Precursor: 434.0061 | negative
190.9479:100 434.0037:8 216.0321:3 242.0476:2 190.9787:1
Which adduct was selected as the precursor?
[M-H]-
Formula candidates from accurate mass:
C17H19Cl2NO4S2 (+0.3 ppm), C12H9F3N7O4PS (+1.7 ppm), C14H20Cl2FNO5S2 (-2.3 ppm), C16H13F3NO6PS (-4.5 ppm); 154 CHNOPSFCl formulas within 5 ppm
Which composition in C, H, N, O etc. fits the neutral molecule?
C17H19Cl2NO4S2
Notes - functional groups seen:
methoxy, sulfonamide, thioether, benzene ring, aryl chloride
Propose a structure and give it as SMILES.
COc1ccc(S(=O)(=O)NCCSCc2ccc(Cl)cc2Cl)cc1OC
MS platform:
Orbitrap ID-X
Collision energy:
20% (normalized)
